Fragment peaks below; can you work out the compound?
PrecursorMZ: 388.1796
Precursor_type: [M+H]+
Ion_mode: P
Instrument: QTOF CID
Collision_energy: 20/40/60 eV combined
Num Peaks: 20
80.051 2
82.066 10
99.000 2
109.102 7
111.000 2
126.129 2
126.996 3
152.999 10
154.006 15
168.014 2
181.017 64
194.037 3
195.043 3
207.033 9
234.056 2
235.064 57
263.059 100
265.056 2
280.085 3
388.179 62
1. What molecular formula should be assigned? C21H26ClN3O2
2. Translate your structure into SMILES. O=C(NCC(C1CC1)C1CC1)C1CCN(c2noc3ccc(Cl)cc23)CC1
